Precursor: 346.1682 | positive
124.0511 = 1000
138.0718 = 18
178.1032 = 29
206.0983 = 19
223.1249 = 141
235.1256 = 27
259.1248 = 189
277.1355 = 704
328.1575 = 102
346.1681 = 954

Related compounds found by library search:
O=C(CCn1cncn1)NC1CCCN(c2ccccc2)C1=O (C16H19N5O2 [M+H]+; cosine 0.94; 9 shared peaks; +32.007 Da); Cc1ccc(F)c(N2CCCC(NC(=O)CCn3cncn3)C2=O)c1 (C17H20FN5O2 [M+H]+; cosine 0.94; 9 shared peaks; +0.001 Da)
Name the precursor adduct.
[M+H]+
What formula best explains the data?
C17H20FN5O2
Which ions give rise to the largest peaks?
328.1575 C17H19FN5O+; 277.1355 C15H18FN2O2+; 259.1248 C15H16FN2O+; 223.1249 C12H16FN2O+
Structure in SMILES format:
Cc1cc(F)ccc1N1CCCC(NC(=O)CCn2cncn2)C1=O
Which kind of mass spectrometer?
Bruker timsTOF Pro 2
CE:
20 eV
CCS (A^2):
174.5
